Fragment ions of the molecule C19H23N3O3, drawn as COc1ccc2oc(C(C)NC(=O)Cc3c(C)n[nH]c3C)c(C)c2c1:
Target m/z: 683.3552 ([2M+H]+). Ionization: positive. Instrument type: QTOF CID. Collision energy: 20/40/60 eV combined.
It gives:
MAJOR [over 30%]: 342.1823. MODERATE [5 to 30%]: 189.0919. MINOR [up to 5%]: 109.0767, 137.0720, 154.0980.
CCS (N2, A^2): 251.7
